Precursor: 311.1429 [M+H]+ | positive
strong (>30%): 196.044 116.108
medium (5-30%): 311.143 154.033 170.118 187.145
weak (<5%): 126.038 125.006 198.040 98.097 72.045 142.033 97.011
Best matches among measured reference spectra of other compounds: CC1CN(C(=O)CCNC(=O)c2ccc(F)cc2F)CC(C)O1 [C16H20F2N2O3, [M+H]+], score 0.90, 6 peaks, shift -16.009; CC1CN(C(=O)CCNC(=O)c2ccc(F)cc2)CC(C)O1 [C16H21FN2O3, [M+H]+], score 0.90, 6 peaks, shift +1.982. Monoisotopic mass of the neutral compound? 310.1351. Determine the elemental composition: C15H22N2O3S. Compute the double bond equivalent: 6. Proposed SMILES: CC1CN(C(=O)CCNC(=O)Cc2cccs2)CC(C)O1. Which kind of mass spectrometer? Bruker timsTOF Pro 2. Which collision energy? 20 eV. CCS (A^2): 177.6.
